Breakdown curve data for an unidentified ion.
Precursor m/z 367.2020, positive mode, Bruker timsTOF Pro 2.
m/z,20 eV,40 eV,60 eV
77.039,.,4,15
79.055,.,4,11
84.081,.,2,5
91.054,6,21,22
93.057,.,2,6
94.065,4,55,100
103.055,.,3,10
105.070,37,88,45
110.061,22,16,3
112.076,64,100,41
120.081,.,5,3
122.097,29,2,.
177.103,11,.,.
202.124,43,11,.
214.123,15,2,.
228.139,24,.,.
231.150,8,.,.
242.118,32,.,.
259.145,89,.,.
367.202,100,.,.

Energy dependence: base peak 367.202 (C22H27N2O3+) at low CE -> 94.065 (C6H8N+) at high CE.
Name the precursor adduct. [M+H]+. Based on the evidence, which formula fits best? C22H26N2O3. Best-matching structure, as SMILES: O=C(NCc1cccc(COCc2ccccc2)c1)C1CC2OCCC2N1.
